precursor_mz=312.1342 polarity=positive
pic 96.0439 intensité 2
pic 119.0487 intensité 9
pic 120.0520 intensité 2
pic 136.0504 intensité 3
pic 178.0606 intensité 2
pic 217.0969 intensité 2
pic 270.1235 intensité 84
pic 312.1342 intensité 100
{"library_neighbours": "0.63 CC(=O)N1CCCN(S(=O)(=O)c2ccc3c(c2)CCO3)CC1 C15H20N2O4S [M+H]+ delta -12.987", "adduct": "[M+H]+", "neutral_mass": "311.1270", "formula": "C17H17N3O3", "neutral_losses": "C2H2O (ketene) to 270.1235", "smiles": "COc1ccc(C2CC(=O)c3cnc(NC(C)=O)nc3C2)cc1", "instrument": "Orbitrap ID-X", "collision_energy": "NCE 20%"}
